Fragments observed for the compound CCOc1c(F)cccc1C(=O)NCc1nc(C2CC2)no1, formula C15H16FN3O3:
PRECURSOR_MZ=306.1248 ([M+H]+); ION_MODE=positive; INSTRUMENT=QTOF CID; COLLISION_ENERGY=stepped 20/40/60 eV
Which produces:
```text
83.029(31)
91.054(6)
109.045(4)
111.024(16)
111.060(2)
139.020(100)
139.056(36)
149.040(9)
167.051(91)
```
